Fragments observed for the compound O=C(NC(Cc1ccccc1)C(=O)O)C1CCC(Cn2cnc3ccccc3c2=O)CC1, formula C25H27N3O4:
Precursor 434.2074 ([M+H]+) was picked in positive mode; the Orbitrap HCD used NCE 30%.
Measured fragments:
+++, over 30%: m/z 241.134 269.128 147.055 166.086 95.085
++, 5 to 30%: m/z 120.081 123.080
+, up to 5%: m/z 287.140 434.210 388.203 288.159
